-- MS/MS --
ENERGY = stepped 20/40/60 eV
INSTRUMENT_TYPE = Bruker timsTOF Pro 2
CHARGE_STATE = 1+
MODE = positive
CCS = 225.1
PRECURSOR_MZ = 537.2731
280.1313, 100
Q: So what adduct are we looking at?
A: [2M+Na]+
Q: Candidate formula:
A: C16H19NO2
